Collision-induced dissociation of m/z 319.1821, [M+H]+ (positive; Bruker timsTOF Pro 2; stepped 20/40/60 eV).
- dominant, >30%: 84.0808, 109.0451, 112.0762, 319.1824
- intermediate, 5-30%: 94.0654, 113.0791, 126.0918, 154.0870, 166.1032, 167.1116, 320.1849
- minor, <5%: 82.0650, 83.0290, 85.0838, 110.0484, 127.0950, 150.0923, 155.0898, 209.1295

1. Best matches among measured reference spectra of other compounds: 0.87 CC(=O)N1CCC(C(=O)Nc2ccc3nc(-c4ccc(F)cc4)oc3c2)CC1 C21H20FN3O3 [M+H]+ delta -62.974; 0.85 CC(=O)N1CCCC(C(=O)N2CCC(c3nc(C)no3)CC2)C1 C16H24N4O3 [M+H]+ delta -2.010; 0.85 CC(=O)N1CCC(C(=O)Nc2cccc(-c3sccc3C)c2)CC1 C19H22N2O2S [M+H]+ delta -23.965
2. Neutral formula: C18H23FN2O2
3. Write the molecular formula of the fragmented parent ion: C18H24FN2O2+
4. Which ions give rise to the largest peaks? 112.0762 C6H10NO+, 109.0451 C7H6F+, 84.0808 C5H10N+
5. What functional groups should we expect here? amide, benzene ring, piperidine, aryl fluoride
6. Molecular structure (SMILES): CC(=O)N1CCC(C(=O)N(Cc2cccc(F)c2)C2CC2)CC1
7. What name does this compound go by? 1-acetyl-N-cyclopropyl-N-[(3-fluorophenyl)methyl]piperidine-4-carboxamide
